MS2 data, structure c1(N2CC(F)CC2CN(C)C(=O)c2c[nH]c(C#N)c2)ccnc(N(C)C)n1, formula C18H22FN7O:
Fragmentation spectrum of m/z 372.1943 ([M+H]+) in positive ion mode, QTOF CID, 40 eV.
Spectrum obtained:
[96.082,0.08]
[97.078,0.02]
[109.064,0.02]
[119.025,0.21]
[122.072,0.07]
[138.091,0.03]
[139.098,0.08]
[151.099,0.03]
[164.107,0.03]
[177.114,0.04]
[189.114,0.07]
[190.121,0.05]
[191.130,0.02]
[203.130,0.77]
[210.128,0.03]
[223.136,1.00]
[234.172,0.05]
[254.178,0.18]
[352.189,0.03]
[372.195,0.15]
